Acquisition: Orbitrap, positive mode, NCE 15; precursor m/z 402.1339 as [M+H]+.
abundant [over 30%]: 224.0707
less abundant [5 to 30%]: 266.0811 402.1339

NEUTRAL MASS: 401.1263
FRAGMENTS: 266.0811 C16H12NO3+; 224.0707 C14H10NO2+
FORMULA: C24H19NO5
GROUPS: ester, lactam, benzene ring
SMILES: c1(OC(C)=O)ccc(C2(c3ccc(OC(C)=O)cc3)C(=O)Nc3ccccc32)cc1
NAME: Oxyphenisatin acetate
